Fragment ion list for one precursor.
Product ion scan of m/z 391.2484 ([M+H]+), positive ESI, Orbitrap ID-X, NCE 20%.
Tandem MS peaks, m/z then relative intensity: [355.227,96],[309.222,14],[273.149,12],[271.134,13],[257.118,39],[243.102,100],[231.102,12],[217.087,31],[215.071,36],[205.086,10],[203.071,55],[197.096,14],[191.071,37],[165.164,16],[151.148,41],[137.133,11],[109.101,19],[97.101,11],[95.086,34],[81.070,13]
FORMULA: C23H34O5
SMILES: C12Cc3c(cccc3OCC(=O)O)CC1C(CCC(O)CCCCC)C(O)C2
NAME: Treprostinil
